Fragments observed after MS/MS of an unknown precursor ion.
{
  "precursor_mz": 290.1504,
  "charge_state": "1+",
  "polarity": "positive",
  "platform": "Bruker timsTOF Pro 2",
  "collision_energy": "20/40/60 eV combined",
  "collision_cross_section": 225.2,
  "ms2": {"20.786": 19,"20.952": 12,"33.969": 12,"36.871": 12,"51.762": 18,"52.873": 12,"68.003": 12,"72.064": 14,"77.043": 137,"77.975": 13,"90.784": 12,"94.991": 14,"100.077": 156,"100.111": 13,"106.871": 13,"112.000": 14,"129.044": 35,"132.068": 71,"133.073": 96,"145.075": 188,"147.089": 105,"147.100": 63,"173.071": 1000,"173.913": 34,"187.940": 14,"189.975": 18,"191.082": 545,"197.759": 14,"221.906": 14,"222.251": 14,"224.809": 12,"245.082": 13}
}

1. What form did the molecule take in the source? [M+H]+
2. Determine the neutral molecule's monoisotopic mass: 289.1426
3. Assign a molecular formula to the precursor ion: C15H20N3O3+
4. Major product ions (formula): 191.082 C10H11N2O2+; 173.071 C10H9N2O+; 145.075 C9H9N2+; 132.068 C8H8N2+; 100.077 C5H10NO+
5. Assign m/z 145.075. C9H9N2+
6. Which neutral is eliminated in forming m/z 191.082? C5H9NO
7. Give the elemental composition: C15H19N3O3
8. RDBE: 8
9. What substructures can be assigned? ester, amide, benzene ring, imidazole
10. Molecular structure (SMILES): C(=O)(OCCC(=O)N(C)C)c1ccc2c(c1)nc(C)n2C
